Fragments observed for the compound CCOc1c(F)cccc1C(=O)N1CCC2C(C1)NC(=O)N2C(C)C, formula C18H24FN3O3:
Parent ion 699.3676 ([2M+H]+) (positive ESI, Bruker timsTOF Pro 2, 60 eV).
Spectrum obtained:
# mz,int,ion
139.0191,17,C7H4FO2+
142.1002,2,
167.0509,100,C9H8FO2+
184.1443,6,C9H18N3O+
212.1756,8,
212.1809,3,
